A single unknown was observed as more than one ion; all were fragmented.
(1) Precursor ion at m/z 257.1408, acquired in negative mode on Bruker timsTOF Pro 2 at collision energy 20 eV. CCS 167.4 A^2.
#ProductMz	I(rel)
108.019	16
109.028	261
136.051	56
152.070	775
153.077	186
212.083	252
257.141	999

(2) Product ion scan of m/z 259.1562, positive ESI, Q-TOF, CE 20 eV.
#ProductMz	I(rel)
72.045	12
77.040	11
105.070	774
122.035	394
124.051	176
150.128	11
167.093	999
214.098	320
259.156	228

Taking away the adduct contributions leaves 258.1481 from 257.1408 as [M-H]-; 258.1489 from 259.1562 as [M+H]+.
{"formula": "C14H18N4O", "fragments": "from the [M+H]+ precursor, 214.098 C12H12N3O+; 167.093 C7H11N4O+; 124.051 C5H6N3O+; 122.035 C5H4N3O+; 105.070 C8H9+", "smiles": "Cc1ccccc1CNc1[nH]ncc1C(=O)N(C)C"}
